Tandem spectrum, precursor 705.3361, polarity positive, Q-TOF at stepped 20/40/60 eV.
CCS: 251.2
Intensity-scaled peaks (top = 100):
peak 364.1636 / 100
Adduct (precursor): [2M+Na]+. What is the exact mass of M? 341.1739. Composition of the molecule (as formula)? C19H23N3O3.
